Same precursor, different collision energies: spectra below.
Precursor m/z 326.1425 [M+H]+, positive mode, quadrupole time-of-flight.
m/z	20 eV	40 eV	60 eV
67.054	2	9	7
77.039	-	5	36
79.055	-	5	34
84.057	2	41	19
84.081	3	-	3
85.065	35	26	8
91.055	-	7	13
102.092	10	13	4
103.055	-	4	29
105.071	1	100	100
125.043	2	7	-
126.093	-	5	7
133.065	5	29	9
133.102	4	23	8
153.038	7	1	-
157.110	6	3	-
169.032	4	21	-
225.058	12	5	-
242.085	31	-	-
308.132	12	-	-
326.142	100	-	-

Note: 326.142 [C16H24NO4S+] is the top peak at low CE, replaced by 105.071 [C8H9+] once the energy is high.
{"fragments": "308.132 C16H22NO3S+, 242.085 C11H16NO3S+, 225.058 C11H13O3S+, 169.032 C8H9O2S+, 105.071 C8H9+, 103.055 C8H7+, 102.092 C5H12NO+, 91.055 C7H7+", "formula": "C16H23NO4S", "smiles": "Cc1ccc(S(=O)(=O)C(C)C(=O)NCC2CCCO2)c(C)c1"}
